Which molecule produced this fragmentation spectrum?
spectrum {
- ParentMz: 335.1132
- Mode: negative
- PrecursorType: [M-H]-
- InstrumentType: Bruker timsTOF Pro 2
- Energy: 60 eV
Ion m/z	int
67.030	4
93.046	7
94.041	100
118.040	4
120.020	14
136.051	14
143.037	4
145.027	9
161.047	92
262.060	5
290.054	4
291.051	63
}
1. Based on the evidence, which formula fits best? C16H15F3N4O
2. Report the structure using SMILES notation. C1CCC1(NC(=O)c1cncnc1N)c1cccc(C(F)(F)F)c1
3. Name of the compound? 4-amino-N-{1-[3-(trifluoromethyl)phenyl]cyclobutyl}pyrimidine-5-carboxamide
